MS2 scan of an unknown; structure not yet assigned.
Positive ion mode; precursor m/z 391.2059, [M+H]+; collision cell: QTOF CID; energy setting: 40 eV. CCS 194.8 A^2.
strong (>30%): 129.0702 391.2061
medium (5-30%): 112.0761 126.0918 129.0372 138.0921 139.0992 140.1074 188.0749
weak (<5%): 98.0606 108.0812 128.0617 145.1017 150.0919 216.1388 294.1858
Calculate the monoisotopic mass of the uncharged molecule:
390.1977
PRECURSOR_FORMULA:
C21H31N2O3S+
Give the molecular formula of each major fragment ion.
188.0749 C8H14NO2S+; 129.0702 C10H9+; 112.0761 C6H10NO+
Annotate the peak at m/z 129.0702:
C10H9+
What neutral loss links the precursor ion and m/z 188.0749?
C13H17NO
Determine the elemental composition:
C21H30N2O3S
How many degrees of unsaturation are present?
8
Functional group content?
amide; benzene ring; morpholine
Candidate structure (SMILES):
CN=S1(=O)CCC2(CC1)CN(C(=O)CC1CCc3ccccc3C1)CCO2
